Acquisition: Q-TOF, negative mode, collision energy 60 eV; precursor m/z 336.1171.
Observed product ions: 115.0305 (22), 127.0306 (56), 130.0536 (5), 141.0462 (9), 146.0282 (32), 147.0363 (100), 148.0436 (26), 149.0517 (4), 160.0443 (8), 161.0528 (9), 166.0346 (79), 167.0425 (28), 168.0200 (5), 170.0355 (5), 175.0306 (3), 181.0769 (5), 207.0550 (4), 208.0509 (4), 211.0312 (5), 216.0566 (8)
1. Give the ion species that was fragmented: [M-H]-
2. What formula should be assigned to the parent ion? C16H16F2N3O3-
3. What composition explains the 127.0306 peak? C8H3N2-
4. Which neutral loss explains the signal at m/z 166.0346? C8H12NO3
5. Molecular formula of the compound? C16H17F2N3O3
6. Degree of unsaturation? 9
7. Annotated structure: O=C(c1cccc2[nH]c(C(F)F)nc12)N1CCOC2(CCOC2)C1
